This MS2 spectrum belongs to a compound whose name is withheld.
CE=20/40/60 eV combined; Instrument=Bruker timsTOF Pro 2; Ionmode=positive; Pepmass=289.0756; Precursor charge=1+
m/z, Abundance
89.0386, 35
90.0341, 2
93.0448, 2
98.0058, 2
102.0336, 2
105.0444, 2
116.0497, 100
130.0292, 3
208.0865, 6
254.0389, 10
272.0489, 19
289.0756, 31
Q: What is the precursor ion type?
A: [M+H]+
Q: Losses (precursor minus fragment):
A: H3N (ammonia) to 272.0489
Q: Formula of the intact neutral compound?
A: C13H12N4O2S
Q: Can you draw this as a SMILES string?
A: n1cccc(S(N)(=O)=O)c1NCc1ccc(C#N)cc1
